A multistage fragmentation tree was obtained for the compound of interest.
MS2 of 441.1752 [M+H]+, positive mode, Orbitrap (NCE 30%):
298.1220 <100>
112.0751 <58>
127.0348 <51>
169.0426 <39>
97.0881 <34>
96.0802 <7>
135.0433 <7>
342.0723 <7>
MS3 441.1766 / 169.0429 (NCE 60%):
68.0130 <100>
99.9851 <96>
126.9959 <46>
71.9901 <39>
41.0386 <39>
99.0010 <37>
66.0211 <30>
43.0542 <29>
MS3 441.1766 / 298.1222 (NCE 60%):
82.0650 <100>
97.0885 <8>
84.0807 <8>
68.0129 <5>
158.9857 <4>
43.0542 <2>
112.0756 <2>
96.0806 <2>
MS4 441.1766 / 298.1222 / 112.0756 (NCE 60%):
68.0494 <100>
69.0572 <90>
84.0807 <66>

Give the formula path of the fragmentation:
C20H27F2N4O3S+, minus C7H7F2N gives C13H20N3O3S+
{"formula": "C20H26F2N4O3S", "smiles": "CCCn1cc(C(=O)NCc2ccc(F)cc2F)c(S(=O)(=O)N2CCC(C)CC2)n1", "name": "N-[(2,4-DIFLUOROPHENYL)METHYL]-3-[(4-METHYLPIPERIDIN-1-YL)SULFONYL]-1-PROPYL-1H-PYRAZOLE-4-CARBOXAMIDE"}
